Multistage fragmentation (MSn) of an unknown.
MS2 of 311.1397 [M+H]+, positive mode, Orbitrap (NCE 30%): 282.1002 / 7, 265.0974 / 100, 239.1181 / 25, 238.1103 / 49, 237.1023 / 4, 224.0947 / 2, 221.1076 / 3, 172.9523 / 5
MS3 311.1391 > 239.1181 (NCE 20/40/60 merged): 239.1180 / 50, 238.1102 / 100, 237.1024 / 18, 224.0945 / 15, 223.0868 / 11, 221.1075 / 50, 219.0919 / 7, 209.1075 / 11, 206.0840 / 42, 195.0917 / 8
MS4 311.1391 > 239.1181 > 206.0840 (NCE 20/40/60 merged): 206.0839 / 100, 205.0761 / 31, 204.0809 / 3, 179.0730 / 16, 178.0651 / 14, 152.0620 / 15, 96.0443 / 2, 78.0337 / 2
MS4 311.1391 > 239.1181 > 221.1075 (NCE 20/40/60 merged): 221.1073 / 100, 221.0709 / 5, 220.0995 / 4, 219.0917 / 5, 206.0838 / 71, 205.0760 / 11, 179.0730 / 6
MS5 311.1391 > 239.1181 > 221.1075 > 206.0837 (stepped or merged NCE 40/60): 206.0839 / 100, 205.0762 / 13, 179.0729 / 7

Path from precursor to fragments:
C18H19N2O3+ -(C3H4O2)-> C15H15N2O+ -(CH5O)-> C14H10N2+
C18H19N2O3+ -(C3H4O2)-> C15H15N2O+ -(H2O)-> C15H13N2+ -(CH3)-> C14H10N2+
Q: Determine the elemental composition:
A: C18H18N2O3
Q: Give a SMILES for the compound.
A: CCOC(=O)c1c(C)[nH]c(C=C2C(=O)Nc3ccccc32)c1C
Q: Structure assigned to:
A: VEGF Receptor 2 Kinase Inhibitor I
